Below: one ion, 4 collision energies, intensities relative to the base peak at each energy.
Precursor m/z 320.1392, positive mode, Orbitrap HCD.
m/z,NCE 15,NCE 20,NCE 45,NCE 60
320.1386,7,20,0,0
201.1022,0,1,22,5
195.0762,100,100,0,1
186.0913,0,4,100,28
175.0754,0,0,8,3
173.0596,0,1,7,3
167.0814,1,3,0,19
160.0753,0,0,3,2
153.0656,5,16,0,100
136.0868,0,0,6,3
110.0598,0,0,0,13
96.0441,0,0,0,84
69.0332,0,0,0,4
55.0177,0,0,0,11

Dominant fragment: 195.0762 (C9H11N2O3+) at low energy, 153.0656 (C7H9N2O2+) at high energy.
Q: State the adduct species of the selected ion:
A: [M+H]+
Q: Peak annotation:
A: 195.0762 C9H11N2O3+, 167.0814 C8H11N2O2+, 153.0656 C7H9N2O2+, 55.0177 C3H3O+
Q: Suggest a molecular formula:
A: C16H18FN3O3
Q: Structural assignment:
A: Cc1ccc(NC(=O)CCc2c(C)[nH]c(=O)n(C)c2=O)cc1F
